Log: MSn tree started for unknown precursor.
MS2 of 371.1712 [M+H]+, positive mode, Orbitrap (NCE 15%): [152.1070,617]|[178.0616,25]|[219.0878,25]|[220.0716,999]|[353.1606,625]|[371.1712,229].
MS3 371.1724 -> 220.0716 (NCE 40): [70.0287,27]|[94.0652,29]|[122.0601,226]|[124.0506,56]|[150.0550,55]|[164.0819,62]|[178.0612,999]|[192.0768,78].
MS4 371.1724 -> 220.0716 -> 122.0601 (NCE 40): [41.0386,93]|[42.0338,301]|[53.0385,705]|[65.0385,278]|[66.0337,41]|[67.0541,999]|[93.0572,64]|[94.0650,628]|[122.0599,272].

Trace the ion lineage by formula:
C19H23N4O4+ -(C9H13NO)-> C10H10N3O3+
Formula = C19H22N4O4
Smiles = Cc1[nH]c2cc(=O)[nH]n2c(=O)c1CCC(=O)NC(CO)Cc1ccccc1
